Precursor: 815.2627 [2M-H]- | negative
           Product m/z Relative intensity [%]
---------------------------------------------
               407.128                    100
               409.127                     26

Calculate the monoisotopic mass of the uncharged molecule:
408.1353
Assigned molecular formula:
C22H21ClN4O2
Assign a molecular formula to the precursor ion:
C44H41Cl2N8O4-
Which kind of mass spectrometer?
Bruker timsTOF Pro 2
CE:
20/40/60 eV combined
CCS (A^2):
284.2
